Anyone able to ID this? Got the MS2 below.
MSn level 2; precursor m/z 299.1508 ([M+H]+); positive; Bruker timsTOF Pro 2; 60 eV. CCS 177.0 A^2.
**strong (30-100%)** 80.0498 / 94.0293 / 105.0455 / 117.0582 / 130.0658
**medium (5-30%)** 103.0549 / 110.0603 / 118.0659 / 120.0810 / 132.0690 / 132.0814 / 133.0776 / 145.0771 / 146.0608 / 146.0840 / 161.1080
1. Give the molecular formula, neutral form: C16H18N4O2
2. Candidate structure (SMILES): CN1C(=O)CC(CNC(=O)c2ccc[nH]2)C1c1ccncc1
